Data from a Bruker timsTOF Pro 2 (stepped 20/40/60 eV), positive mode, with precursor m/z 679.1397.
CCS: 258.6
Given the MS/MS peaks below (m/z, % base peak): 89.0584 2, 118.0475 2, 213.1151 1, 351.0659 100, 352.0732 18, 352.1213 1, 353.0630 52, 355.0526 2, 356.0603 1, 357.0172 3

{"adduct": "[2M+Na]+", "formula": "C13H17ClN4O2S", "smiles": "S(=O)(=O)(NC(c1nnc(C)[nH]1)C(C)C)c1ccc(Cl)cc1"}
